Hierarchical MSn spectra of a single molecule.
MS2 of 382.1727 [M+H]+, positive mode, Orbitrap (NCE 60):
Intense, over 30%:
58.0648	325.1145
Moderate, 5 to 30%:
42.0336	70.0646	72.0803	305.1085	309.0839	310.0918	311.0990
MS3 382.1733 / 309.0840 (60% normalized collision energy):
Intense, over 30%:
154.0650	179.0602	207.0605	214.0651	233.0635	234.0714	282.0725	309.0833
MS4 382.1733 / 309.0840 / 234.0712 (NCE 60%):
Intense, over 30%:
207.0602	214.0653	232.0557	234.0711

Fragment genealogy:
C22H22F2N3O+, minus C4H11N gives C18H11F2N2O+, minus C2H2FNO gives C16H9FN+
Which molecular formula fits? C22H21F2N3O. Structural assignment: c1(-c2ccncc2-c2cc(F)c(O)c(F)c2)ccc(N2CCN(C)CC2)cc1.
